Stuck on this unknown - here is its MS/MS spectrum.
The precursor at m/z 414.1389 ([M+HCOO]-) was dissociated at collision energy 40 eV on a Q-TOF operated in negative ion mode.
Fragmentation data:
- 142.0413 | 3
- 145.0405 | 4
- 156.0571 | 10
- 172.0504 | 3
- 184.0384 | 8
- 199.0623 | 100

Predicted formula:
C19H17F2N5O
Which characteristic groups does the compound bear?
aniline nitrogen; benzene ring; pyrimidine
Compound:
1-({[3-(1,1-difluoroethyl)phenyl]amino}methyl)-4-methyl-4H,5H-[1,2,4]triazolo[4,3-a]quinazolin-5-one
Structure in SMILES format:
c1cccc2c1c(=O)n(C)c1nnc(CNc3cccc(C(C)(F)F)c3)n21
